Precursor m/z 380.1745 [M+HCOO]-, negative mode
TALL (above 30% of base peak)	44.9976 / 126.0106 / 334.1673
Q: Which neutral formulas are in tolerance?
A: C18H26ClN3O (-0.4 ppm), C8H24ClF2N9O (+0.8 ppm), C16H22FN5O2 (+1.6 ppm), C14H27FN3O3P (-3.3 ppm), C15H27ClFN3O2 (-3.8 ppm); 12 CHNOPSFCl formulas within 5 ppm
Q: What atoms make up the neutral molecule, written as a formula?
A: C18H26ClN3O
Q: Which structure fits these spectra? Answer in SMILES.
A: O=C(NCC1CCN(C2CCCC2)CC1)Nc1ccccc1Cl
Q: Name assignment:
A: 1-(2-Chlorophenyl)-3-((1-cyclopentylpiperidin-4-yl)methyl)urea
Q: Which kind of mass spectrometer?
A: Orbitrap ID-X
Q: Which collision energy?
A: 20% (normalized)
